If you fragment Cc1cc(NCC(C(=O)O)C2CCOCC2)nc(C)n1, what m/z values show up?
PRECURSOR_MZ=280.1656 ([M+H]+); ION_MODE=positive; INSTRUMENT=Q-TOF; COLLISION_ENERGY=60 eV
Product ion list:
tall [above 30% of base peak]: 136.087 [C7H10N3+]
medium [5-30%]: 108.068 [C6H8N2+],95.061 [C5H7N2+],107.061 [C6H7N2+],82.053,124.088 [C6H10N3+]
short [below 5%]: 83.061,80.050 [C5H6N+],123.079 [C8H11O+],150.066 [C7H8N3O+],150.103 [C8H12N3+],81.058 [C5H7N+]
